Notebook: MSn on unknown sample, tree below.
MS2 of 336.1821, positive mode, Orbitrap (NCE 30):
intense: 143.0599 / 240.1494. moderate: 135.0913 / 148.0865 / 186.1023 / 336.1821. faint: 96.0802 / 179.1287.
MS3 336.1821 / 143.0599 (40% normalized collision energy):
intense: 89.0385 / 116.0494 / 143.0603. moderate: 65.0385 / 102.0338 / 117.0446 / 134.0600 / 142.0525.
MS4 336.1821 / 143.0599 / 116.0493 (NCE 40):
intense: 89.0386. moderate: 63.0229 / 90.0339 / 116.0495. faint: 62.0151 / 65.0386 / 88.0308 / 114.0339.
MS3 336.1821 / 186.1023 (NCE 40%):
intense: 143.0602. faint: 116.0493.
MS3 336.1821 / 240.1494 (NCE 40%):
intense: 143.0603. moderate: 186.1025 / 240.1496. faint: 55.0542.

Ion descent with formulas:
C19H22N5O+, minus C10H15N3O gives C9H7N2+, minus CHN gives C8H6N+
C19H22N5O+, minus C8H10N2O gives C11H12N3+
C19H22N5O+, minus C4H4N2O gives C15H18N3+
ADDUCT: [M+H]+
FORMULA: C19H21N5O
SMILES: O(CC1CCCN(Cc2ccc3nccnc3c2)C1)c1cnccn1
